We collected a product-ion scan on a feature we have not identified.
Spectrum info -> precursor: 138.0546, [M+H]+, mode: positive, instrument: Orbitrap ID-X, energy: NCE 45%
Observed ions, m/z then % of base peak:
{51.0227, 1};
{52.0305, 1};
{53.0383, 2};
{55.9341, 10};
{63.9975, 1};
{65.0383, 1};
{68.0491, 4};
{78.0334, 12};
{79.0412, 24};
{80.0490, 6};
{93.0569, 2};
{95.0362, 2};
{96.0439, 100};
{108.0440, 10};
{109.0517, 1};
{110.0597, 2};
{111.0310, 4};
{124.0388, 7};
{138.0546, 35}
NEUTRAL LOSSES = CH2O (formaldehyde) to 108.0440
FORMULA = C7H7NO2
RDBE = 5
CLASS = Pyridinecarboxylic acids and derivatives
NAME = Methyl nicotinate
SMILES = COC(=O)c1cccnc1
